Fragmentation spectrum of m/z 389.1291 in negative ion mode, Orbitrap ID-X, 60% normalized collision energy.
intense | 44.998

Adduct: [M+HCOO]-
Neutral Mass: 344.1307
Formula: C17H20N4O2S
Smiles: CS(=O)(=O)C1CCN(c2nc(-c3cccnc3)nc3c2CCC3)C1
